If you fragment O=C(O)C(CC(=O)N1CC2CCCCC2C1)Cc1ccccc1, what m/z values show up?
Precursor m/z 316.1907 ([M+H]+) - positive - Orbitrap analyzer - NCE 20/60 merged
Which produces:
major (over 30%): [298.1797 145.0645 117.0695 126.1274]
moderate (5 to 30%): [109.1008 67.0539 316.1903 152.1067]
